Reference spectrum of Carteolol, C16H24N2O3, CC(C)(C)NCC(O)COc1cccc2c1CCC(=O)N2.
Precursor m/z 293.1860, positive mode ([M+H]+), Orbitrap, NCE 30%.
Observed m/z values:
- intense [> 30 %]: 237.124; 202.087; 74.060
- moderate [5–30 %]: 164.071; 57.070; 56.049; 190.086; 176.071
